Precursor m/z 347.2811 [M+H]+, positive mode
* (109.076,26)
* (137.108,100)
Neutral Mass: 346.2733
Formula: C20H34N4O
Fragments: 137.108 C8H13N2+; 109.076 C6H9N2+
Rdbe: 6
Smiles: CCn1nc(C)c(CN2CCC(NC(=O)CC3CCCC3)CC2)c1C
Instrument: Bruker timsTOF Pro 2
Collision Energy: 40 eV
Ccs: 190.8
